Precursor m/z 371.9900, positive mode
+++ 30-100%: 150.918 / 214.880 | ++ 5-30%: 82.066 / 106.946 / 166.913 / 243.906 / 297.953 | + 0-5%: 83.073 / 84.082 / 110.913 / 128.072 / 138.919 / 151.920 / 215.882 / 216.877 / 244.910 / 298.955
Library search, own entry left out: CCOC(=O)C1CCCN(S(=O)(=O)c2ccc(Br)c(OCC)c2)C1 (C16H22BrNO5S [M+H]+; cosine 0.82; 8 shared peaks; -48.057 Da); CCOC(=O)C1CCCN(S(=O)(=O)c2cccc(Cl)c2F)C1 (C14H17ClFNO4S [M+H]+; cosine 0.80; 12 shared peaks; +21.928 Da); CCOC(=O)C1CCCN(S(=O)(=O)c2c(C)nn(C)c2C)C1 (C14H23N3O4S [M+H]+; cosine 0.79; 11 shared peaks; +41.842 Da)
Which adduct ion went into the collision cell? [M+H]+
Exact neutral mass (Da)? 370.9820
Proposed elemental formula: C12H15Cl2NO4S2
Precursor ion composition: C12H16Cl2NO4S2+
MS2 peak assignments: 297.953 C9H10Cl2NO2S2+; 243.906 C5H4Cl2NO2S2+; 214.880 C4HCl2O2S2+; 150.918 C4HCl2S+; 128.072 C6H10NO2+; 82.066 C5H8N+
Can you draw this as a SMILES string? CCOC(=O)C1CCN(S(=O)(=O)c2cc(Cl)sc2Cl)CC1
Which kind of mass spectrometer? Bruker timsTOF Pro 2
Energy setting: 40 eV
CCS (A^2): 173.1
